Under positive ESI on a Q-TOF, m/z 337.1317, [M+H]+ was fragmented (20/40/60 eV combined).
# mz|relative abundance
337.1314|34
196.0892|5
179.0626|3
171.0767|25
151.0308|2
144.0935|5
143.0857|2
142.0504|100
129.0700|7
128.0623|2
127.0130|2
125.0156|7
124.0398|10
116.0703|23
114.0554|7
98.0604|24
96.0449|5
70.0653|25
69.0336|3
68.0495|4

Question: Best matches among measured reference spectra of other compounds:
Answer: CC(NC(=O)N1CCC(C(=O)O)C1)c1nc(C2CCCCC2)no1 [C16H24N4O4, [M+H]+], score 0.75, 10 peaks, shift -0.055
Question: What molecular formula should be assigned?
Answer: C17H21ClN2O3
Question: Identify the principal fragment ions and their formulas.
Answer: 171.0767 C7H11N2O3+, 142.0504 C6H8NO3+, 116.0703 C5H10NO2+, 98.0604 C5H8NO+, 70.0653 C4H8N+
Question: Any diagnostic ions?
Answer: 125.0156 = chlorobenzyl; 70.0653 = pyrrolinium (proline/pyrrolidine immonium)
Question: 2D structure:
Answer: O=C(O)C1CCN(C(=O)NCC(c2ccc(Cl)cc2)C2CC2)C1
Question: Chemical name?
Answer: 1-{[2-(4-chlorophenyl)-2-cyclopropylethyl]carbamoyl}pyrrolidine-3-carboxylic acid
